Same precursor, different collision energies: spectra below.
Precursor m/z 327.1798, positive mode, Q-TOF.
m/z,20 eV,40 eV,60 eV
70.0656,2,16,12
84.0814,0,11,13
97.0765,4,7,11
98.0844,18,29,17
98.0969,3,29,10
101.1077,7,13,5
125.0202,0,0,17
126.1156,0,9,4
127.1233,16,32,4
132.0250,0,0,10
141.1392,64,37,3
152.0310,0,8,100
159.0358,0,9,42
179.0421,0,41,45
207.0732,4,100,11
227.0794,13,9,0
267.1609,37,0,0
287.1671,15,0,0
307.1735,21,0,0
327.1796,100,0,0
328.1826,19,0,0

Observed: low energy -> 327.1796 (C16H22F3N4+) base peak; high energy -> 152.0310 (C8H4F2N+) base peak.
Ion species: [M+H]+
Molecular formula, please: C16H21F3N4
Translate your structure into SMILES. c1(C#N)ccc(C(F)(F)F)c(NCC(C)N2CCN(C)CC2)c1
